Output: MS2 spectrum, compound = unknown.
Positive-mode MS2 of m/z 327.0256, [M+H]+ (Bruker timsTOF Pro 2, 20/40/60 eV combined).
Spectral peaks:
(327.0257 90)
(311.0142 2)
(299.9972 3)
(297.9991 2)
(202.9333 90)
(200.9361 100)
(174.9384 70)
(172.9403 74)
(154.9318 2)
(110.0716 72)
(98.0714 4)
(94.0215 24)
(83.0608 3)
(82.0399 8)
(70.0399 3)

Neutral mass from [M+H]+: 327.0256 - 1.0073 = 326.0183 Da.
Elemental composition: C12H12BrFN4O, +1.4 ppm, RDBE 8.
Candidate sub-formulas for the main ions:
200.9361 C7H3BrFO+, loss of C5H10N4
172.9403 C6H3BrF+, loss of C6H10N4O
110.0716 C5H8N3+, loss of C7H5BrFNO
94.0215 C6H3F+, loss of C6H10BrN4O
82.0399 C3H4N3+, loss of C9H9BrFNO
Answer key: 3-bromo-N-[(4-ethyl-4H-1,2,4-triazol-3-yl)methyl]-5-fluorobenzamide (C12H12BrFN4O); SMILES c1(F)cc(Br)cc(C(=O)NCc2nncn2CC)c1
